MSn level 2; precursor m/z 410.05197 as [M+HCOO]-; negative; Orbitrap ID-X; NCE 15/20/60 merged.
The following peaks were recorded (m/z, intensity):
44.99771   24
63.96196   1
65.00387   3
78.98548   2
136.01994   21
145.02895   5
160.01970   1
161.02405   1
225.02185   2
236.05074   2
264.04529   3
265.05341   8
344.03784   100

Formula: C17H13F2NO4S
Smiles: CS(=O)(=O)c1ccc(Oc2cc(F)cc(C#N)c2)c2c1C(O)C(F)C2
Name: HIF-2alpha-IN-2
